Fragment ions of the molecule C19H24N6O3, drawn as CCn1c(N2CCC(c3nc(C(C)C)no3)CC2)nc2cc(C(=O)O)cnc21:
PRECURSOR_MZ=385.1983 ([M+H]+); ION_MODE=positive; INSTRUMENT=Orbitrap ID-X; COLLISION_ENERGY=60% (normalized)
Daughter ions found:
strong, above 30% of base peak	191.056, 219.088
medium, 5-30%	164.046, 217.072, 245.103
